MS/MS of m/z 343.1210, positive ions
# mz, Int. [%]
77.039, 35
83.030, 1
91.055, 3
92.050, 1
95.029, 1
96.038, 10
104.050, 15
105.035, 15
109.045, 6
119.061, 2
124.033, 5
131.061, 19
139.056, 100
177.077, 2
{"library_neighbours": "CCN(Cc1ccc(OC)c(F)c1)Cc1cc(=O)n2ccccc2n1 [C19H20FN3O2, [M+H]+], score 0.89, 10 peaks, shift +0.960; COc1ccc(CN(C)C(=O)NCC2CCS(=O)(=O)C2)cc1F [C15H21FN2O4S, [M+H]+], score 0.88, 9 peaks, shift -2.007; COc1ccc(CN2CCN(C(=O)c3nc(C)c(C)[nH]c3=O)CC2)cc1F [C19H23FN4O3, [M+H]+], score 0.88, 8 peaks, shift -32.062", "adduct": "[M+H]+", "formula": "C17H15FN4O3", "fragments": "139.056 C8H8FO+, 96.038 C6H5F+, 77.039 C6H5+", "diagnostic_ions": "109.045 = fluorobenzyl; 77.039 = phenyl", "smiles": "COc1ccc(CC(=O)OCc2nnnn2-c2ccccc2)cc1F", "name": "(1-phenyl-1H-1,2,3,4-tetrazol-5-yl)methyl 2-(3-fluoro-4-methoxyphenyl)acetate", "instrument": "Bruker timsTOF Pro 2", "collision_energy": "60 eV", "ccs": "174.1"}
